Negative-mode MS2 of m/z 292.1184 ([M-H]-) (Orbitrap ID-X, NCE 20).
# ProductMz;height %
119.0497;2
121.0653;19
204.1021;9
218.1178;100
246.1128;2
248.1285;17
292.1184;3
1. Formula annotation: C15H19NO5
2. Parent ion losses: CO2 (carbon dioxide) to 248.1285
3. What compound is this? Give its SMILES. C1COC(CNC(=O)c2cc(C(=O)O)c(OC)cc2C)C1
